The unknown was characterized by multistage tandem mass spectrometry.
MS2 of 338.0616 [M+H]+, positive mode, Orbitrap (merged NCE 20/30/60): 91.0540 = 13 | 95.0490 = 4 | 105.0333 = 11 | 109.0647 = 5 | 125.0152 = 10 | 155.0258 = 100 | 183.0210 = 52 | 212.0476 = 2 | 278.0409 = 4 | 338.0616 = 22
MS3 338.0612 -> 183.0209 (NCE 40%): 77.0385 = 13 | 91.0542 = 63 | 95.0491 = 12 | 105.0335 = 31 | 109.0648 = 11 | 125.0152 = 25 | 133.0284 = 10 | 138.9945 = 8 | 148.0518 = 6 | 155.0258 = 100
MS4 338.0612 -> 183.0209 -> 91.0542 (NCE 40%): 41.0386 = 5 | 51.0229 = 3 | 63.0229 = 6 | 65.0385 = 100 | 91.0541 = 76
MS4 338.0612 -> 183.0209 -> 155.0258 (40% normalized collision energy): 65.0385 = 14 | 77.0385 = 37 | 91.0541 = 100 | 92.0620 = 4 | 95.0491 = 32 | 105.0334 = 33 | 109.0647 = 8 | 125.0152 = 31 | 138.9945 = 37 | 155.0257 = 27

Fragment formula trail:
C16H17ClNO3S+ -(C7H9NOS)-> C9H8ClO2+ -(C2HClO2)-> C7H7+
C16H17ClNO3S+ -(C7H9NOS)-> C9H8ClO2+ -(CO)-> C8H8ClO+
- What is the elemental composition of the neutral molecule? C16H16ClNO3S
- What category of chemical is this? Organic acids and derivatives > Carboxylic acids and derivatives > Amino acids, peptides, and analogues
- Structure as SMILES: c1(Cl)ccccc1C(C(=O)OC)N1CCC2SC(=O)C=C2C1
- What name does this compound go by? clopidogrel thiolactone
